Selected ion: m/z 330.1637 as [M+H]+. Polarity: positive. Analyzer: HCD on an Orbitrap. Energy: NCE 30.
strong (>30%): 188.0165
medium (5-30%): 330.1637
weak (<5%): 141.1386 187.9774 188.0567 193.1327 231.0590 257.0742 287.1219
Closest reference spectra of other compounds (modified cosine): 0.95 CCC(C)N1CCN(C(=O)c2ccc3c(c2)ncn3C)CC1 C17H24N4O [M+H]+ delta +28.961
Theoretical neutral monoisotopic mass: 329.1562
Neutral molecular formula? C18H23N3OS
What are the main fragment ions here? 287.1219 C16H19N2OS+; 188.0165 C10H6NOS+
Calculate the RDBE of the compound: 9
What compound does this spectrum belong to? 1-(2-METHYLPROPYL)-4-[6-(THIOPHEN-2-YL)PYRIDINE-3-CARBONYL]PIPERAZINE
What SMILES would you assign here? CC(C)CN1CCN(C(=O)c2ccc(-c3cccs3)nc2)CC1
